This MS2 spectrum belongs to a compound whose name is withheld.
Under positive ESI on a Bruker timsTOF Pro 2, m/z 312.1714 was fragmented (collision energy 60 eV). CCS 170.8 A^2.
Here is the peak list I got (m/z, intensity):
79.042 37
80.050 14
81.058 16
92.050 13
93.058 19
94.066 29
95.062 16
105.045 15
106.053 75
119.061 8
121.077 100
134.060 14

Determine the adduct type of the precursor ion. [M+H]+. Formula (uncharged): C18H21N3O2. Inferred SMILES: C(=O)(c1cc(N(C)C)ccn1)N1CC(C)Oc2cc(C)ccc21. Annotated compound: 2-(2,7-dimethyl-3,4-dihydro-2H-1,4-benzoxazine-4-carbonyl)-N,N-dimethylpyridin-4-amine.
